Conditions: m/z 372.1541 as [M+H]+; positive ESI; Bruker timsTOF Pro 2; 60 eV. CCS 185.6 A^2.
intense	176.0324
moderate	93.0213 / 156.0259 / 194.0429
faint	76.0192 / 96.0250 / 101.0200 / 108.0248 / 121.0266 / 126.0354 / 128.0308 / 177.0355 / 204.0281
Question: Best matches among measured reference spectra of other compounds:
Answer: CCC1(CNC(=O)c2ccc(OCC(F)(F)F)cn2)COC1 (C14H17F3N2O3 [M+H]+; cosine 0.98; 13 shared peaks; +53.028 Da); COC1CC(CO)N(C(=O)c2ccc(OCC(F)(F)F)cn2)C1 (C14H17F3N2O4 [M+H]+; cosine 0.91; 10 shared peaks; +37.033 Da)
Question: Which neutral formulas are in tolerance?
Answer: C22H26ClNS (-1.7 ppm), C17H20F3N3O3 (+3.1 ppm), C25H22ClN (+7.4 ppm), C13H23F2N3O7 (-9.7 ppm); 80 CHNOPSFCl formulas within 10 ppm
Question: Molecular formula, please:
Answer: C17H20F3N3O3
Question: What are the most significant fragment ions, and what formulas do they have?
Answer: 176.0324 C7H5F3NO+; 156.0259 C7H4F2NO+; 128.0308 C6H4F2N+; 93.0213 C5H3NO+
Question: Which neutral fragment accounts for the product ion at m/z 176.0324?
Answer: C10H16N2O2
Question: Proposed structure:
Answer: O=C(NC1CC1)C1CCCN(C(=O)c2ccc(OCC(F)(F)F)cn2)C1
